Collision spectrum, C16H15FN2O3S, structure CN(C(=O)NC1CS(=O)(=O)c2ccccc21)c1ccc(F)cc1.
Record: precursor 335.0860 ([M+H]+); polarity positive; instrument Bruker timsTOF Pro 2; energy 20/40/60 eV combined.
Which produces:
above 30% of base peak | 124.056 [C7H7FN+], 152.051 [C8H7FNO+]
5-30% | 96.037 [C6H5F+], 97.045 [C6H6F+], 111.048, 126.072 [C7H9FN+], 169.078 [C8H10FN2O+], 335.086 [C16H16FN2O3S+]
Ion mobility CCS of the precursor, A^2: 172.3
